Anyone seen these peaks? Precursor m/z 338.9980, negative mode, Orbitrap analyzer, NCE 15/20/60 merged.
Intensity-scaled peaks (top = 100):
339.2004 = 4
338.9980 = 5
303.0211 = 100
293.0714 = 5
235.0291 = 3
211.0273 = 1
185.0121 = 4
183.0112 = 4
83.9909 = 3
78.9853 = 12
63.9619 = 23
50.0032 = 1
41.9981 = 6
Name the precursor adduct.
[M+Cl]-
Formula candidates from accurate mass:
C11H13ClN2O4S (+0.5 ppm), C9H6F6N2O3 (+1.1 ppm), C11H10ClF5O2 (-1.1 ppm), C9H15ClFO6P (+2.4 ppm), C14H12ClF3S (-4.7 ppm); 43 CHNOPSFCl formulas within 5 ppm
Chemical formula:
C11H13ClN2O4S
Class-specific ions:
41.9981 = cyanate
Give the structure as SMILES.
COc1ncc(C(=O)NC2CCS(=O)(=O)C2)cc1Cl
